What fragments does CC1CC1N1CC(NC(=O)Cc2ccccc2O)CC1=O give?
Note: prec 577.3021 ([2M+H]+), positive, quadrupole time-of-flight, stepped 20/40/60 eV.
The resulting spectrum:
[84.044, 5]
[96.045, 8]
[110.097, 13]
[113.107, 3]
[138.092, 89]
[152.071, 3]
[155.118, 8]
[247.107, 4]
[289.155, 100]
